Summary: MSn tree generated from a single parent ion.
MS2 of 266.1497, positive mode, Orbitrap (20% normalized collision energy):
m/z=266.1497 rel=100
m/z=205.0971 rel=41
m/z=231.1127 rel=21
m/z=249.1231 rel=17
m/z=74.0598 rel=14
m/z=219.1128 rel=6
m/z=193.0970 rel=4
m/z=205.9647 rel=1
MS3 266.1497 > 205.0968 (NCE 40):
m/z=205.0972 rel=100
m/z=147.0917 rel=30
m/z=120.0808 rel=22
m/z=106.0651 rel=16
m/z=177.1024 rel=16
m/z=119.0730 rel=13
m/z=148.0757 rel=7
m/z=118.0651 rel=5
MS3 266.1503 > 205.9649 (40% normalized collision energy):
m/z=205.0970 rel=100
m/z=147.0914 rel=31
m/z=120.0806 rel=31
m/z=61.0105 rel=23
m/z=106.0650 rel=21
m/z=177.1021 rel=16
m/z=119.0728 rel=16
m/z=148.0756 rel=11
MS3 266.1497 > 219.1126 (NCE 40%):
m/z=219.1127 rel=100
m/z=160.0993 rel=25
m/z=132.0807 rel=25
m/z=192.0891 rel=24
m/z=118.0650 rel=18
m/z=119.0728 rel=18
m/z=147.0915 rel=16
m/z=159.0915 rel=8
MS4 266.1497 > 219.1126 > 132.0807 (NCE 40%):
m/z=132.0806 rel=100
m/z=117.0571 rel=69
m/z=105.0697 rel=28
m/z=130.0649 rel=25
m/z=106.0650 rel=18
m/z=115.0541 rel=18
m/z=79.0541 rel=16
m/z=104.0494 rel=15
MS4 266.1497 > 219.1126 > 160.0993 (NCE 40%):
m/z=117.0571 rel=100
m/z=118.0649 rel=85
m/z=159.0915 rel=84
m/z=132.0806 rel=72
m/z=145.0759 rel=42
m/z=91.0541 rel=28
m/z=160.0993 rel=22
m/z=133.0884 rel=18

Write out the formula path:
C13H20N3O3+ -(C2H7NO)-> C11H13N2O2+
C13H20N3O3+ -(CH5NO)-> C12H15N2O2+ -(C3H5NO2)-> C9H10N+
C13H20N3O3+ -(CH5NO)-> C12H15N2O2+ -(C2H3O2)-> C10H12N2+
Q: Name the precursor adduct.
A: [M+H]+
Q: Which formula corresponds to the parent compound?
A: C13H19N3O3
Q: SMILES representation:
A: NCC(O)CNc1ccc(N2CCOCC2=O)cc1
Q: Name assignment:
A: 4-[4-[[(2S)-3-amino-2-hydroxypropyl]amino]phenyl]morpholin-3-one
